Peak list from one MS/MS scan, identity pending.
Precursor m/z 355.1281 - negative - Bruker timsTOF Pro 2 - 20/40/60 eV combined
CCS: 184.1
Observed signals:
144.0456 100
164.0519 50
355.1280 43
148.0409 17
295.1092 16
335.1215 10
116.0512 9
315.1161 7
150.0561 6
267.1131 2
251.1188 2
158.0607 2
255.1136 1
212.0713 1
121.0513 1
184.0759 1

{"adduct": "[M-H]-", "neutral_losses": "FH (hydrogen fluoride) to 335.1215", "formula": "C17H19F3N2O3", "name": "1-cyclopropyl-N-[4-methyl-2-(2,2,2-trifluoroethoxy)phenyl]-5-oxopyrrolidine-3-carboxamide", "smiles": "Cc1ccc(NC(=O)C2CC(=O)N(C3CC3)C2)c(OCC(F)(F)F)c1"}
